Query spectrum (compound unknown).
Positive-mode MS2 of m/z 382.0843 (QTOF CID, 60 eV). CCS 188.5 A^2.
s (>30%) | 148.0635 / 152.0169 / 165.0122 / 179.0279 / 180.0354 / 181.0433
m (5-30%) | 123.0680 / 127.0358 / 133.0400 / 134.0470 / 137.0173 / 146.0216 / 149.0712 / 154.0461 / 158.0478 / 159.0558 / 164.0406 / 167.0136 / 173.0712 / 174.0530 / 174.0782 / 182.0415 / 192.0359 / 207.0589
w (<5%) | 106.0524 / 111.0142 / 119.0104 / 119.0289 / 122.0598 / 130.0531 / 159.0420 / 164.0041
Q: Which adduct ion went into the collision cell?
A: [M+H]+
Q: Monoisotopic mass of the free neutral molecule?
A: 381.0759
Q: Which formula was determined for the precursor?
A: C17H15F3N3O2S+
Q: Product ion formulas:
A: 179.0279 C8H7N2OS+, 165.0122 C7H5N2OS+, 148.0635 C8H8N2O+
Q: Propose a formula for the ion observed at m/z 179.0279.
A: C8H7N2OS+
Q: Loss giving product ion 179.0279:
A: C9H8F3NO
Q: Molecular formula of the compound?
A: C17H14F3N3O2S
Q: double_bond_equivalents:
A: 11
Q: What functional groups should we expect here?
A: amide; methoxy; thioether; benzene ring; imidazole; aryl fluoride
Q: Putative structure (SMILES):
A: COc1ccc2nc(SC(C)C(=O)Nc3ccc(F)c(F)c3F)[nH]c2c1
